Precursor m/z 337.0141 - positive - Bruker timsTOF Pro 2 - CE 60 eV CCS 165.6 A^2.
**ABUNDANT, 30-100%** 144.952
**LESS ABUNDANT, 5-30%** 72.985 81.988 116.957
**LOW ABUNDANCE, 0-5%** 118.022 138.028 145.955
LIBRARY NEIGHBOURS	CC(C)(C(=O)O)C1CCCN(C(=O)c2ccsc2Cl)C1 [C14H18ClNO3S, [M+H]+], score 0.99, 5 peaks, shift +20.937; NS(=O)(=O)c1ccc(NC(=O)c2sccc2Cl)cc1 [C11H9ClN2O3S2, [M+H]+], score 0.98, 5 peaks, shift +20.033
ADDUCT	[M+H]+
FORMULA	C11H8ClF3N4OS
GROUPS	amide; thiophene; trifluoromethyl; aryl chloride
SMILES	O=C(c1sccc1Cl)N1CCn2c(nnc2C(F)(F)F)C1
NAME	7-(3-chlorothiophene-2-carbonyl)-3-(trifluoromethyl)-5H,6H,7H,8H-[1,2,4]triazolo[4,3-a]pyrazine
